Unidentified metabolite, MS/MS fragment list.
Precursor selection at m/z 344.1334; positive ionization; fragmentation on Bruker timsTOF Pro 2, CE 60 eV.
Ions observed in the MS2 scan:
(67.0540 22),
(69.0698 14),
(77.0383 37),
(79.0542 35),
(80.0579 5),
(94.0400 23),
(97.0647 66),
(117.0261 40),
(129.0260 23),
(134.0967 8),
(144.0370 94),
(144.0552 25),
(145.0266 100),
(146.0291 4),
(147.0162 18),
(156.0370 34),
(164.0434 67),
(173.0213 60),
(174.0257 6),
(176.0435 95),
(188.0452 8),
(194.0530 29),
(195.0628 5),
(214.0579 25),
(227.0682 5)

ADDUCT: [M+H]+
FORMULA: C14H16F3N5O2
GROUPS: aniline nitrogen; pyrimidine; trifluoromethyl
SMILES: C1(C(Nc2nccc(C(F)(F)F)n2)c2nc(C)no2)CCOCC1
